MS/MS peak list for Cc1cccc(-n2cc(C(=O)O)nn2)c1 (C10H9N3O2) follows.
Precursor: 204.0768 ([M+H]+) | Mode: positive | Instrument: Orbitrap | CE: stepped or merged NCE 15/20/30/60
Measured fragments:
65.038, 8; 68.997, 3; 77.038, 8 (C6H5+); 90.046, 5 (C7H6+); 91.054, 22 (C7H7+); 93.057, 6; 95.049, 25; 102.046, 3; 103.054, 32; 104.049, 2; 105.045, 6; 109.065, 6; 117.057, 15; 118.065, 10; 130.065, 51; 132.081, 8; 158.060, 47; 204.077, 100 (C10H10N3O2+)
